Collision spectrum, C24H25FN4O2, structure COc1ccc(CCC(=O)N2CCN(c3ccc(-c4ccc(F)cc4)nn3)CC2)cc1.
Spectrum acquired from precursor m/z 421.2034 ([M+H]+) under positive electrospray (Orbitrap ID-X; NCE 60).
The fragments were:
- s (>30%): 121.065 [C8H9O+] / 216.093 [C12H11FN3+] / 259.136 [C14H16FN4+]
- m (5-30%): 70.065 [C4H8N+] / 83.060 [C4H7N2+] / 136.087 [C7H10N3+] / 175.067 [C10H8FN2+] / 190.077 [C10H9FN3+] / 242.109 [C14H13FN3+]
- w (<5%): 114.091 [C6H12NO+] / 135.080 [C9H11O+] / 189.082 / 243.117
